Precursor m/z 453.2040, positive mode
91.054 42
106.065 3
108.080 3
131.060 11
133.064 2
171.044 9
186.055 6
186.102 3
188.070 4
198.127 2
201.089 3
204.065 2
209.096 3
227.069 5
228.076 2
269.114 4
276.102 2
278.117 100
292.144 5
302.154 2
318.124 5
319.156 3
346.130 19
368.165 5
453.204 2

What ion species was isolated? [M+H]+
Determine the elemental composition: C26H24N6O2
Peak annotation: 368.165 C25H22NO2+; 346.130 C19H16N5O2+; 278.117 C18H16NO2+; 269.114 C13H13N6O+; 106.065 C7H8N+; 91.054 C7H7+
Write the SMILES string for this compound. n12nnnc1NC(C)=C(C(=O)Nc1ccccc1C)C2c1ccccc1OCc1ccccc1
Which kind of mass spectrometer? Orbitrap ID-X
CE: NCE 20
